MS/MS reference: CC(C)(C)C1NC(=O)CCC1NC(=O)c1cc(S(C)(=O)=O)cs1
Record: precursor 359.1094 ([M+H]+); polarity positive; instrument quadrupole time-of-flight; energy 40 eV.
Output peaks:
Peak m/z: 84.046; 95.086; 98.061; 109.102; 109.983; 188.968; 205.995
Abundance: 8; 3; 7; 4; 3; 100; 6
assignment: C4H6NO+; C7H11+; C5H8NO+; C8H13+; C5H2OS+; C6H5O3S2+; C6H8NO3S2+
